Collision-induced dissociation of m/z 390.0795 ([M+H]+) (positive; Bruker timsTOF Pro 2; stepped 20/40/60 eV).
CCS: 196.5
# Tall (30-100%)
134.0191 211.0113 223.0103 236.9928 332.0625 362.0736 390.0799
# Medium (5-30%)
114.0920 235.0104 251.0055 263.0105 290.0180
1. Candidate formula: C17H16ClN5O2S
2. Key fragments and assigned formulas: 211.0113 C9H8ClN2S+
3. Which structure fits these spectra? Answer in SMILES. CC1(Cn2cc(C(=O)Nc3nc(-c4ccccc4Cl)cs3)nn2)COC1
